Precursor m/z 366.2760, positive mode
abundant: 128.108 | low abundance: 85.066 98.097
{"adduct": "[M+H]+", "neutral_mass": "365.2678", "candidate_formulas": "C17H36FN3O4 (-0.7 ppm), C18H40NO4P (-2.1 ppm), C20H35N3O3 (+2.4 ppm), C18H37F2N3S (+3.0 ppm), C15H33F2N7O (-7.5 ppm); 18 CHNOPSFCl formulas within 10 ppm", "formula": "C20H35N3O3", "fragments": "128.108 C7H14NO+", "smiles": "C(C(=O)N1CCC(C(=O)N2CCCCCC2)CC1)N1CC(C)C(CO)C1", "instrument": "Bruker timsTOF Pro 2", "collision_energy": "40 eV", "ccs": "190.3"}
